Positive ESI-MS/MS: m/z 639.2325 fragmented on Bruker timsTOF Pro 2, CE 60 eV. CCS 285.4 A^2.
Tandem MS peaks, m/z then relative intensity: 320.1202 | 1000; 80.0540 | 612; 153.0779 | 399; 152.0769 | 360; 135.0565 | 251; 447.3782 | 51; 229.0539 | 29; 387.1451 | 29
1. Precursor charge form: [2M+H]+
2. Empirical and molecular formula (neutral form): C16H15F2N3O2
3. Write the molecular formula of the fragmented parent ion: C32H31F4N6O4+
4. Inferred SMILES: O=C(CCc1cccc(F)c1F)N1CCc2nc[nH]c(=O)c2C1
